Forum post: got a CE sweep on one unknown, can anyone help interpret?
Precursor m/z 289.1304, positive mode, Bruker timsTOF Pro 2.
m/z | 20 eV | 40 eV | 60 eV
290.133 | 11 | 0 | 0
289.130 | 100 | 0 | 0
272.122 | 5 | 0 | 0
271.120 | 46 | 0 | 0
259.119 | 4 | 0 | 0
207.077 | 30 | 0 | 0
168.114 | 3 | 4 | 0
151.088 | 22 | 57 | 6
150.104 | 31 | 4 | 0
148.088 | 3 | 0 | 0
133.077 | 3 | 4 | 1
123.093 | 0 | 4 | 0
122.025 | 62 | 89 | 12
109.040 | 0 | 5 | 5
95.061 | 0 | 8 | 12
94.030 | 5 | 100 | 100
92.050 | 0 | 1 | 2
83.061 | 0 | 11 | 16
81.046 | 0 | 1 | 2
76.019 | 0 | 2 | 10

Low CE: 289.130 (C14H17N4O3+) most intense. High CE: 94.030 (C5H4NO+) most intense.
adduct: [M+H]+
fragments: 271.120 C14H15N4O2+; 207.077 C10H11N2O3+; 151.088 C8H11N2O+; 150.104 C8H12N3+; 122.025 C6H4NO2+; 95.061 C5H7N2+; 94.030 C5H4NO+; 83.061 C4H7N2+
formula: C14H16N4O3
smiles: c1ncc(O)cc1C(=O)NC1CCOC1c1ccnn1C
